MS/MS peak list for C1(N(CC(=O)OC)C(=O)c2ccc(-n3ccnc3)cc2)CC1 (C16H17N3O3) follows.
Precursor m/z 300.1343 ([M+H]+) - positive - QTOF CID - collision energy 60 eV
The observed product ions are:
mz = 89.0386; 90.0467; 116.0502; 117.0576; 130.0656; 143.0610; 144.0686; 157.0760; 158.0835; 171.0917; 200.0820; 212.0824
Relative intensity = 4.6; 8.2; 6.6; 17.8; 6.9; 22.4; 100.0; 5.4; 5.0; 4.6; 4.4; 8.8
